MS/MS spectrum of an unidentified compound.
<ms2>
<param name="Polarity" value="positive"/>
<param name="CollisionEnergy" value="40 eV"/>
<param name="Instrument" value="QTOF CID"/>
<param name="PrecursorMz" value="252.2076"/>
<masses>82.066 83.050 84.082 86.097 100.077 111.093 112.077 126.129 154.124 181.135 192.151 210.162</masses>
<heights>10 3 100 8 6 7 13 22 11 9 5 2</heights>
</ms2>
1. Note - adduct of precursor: [M+H]+
2. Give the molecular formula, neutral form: C14H25N3O
3. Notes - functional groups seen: amide; tertiary amine; nitrile; piperidine
4. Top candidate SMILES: CCC(CC#N)NC(=O)C1CCCN(C(C)C)C1
5. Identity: N-(1-cyanobutan-2-yl)-1-(propan-2-yl)piperidine-3-carboxamide
